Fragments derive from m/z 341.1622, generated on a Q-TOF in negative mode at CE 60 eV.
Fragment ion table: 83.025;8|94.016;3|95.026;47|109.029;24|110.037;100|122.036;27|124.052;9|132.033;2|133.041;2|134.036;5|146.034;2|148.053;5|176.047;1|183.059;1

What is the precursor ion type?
[M-H]-
neutral_monoisotopic_mass:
342.1692
Precursor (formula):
C18H21N4O3-
Interpreted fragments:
122.036 C5H4N3O-; 110.037 C4H4N3O-; 95.026 C4H3N2O-
Q: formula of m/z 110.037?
C4H4N3O-
Which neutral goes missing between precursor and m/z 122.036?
C13H17NO2
Which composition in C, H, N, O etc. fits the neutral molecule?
C18H22N4O3
What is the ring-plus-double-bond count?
10
Functional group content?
lactam, alcohol, benzene ring
Output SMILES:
CN1C(=O)CC(CNc2cncc(OCCO)n2)C1c1ccccc1
Name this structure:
(4S,5R)-4-({[6-(2-hydroxyethoxy)pyrazin-2-yl]amino}methyl)-1-methyl-5-phenylpyrrolidin-2-one
